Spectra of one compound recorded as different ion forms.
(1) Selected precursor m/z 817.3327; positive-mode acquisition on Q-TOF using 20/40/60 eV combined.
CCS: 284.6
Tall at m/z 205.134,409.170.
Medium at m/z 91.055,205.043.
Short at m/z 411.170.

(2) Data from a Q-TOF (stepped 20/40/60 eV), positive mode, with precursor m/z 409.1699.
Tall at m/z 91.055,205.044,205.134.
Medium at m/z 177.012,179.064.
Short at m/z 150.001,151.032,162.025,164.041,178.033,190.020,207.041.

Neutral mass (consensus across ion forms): 408.1627 from 817.3327 as [2M+H]+; 408.1626 from 409.1699 as [M+H]+
formula	C22H24N4O2S
fragments	from the [M+H]+ precursor, 205.134 C12H17N2O+, 205.044 C10H9N2OS+, 179.064 C9H11N2S+, 177.012 C8H5N2OS+, 91.055 C7H7+
smiles	CCc1ccc2nc(NC(=O)NCC3CC(=O)N(Cc4ccccc4)C3)sc2c1
